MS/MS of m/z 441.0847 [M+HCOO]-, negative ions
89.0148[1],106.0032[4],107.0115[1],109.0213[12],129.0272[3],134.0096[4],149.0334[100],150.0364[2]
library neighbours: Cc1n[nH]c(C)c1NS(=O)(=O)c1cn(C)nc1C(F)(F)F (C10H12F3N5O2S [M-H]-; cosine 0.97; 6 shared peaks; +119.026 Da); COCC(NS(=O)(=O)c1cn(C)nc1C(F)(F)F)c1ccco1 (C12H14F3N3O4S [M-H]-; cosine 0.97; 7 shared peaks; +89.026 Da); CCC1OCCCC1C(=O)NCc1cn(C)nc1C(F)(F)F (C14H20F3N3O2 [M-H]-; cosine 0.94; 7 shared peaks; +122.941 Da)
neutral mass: 396.0868
formula: C17H15F3N4O2S
groups: nitrile; sulfonamide; benzene ring; pyrazole; trifluoromethyl
smiles: n1(C)cc(S(=O)(=O)N2CC=C(c3ccc(C#N)cc3)CC2)c(C(F)(F)F)n1
name: 4-(1-{[1-methyl-3-(trifluoromethyl)-1H-pyrazol-4-yl]sulfonyl}-1,2,3,6-tetrahydropyridin-4-yl)benzonitrile
instrument: Bruker timsTOF Pro 2
collision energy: 60 eV
ccs: 190.5
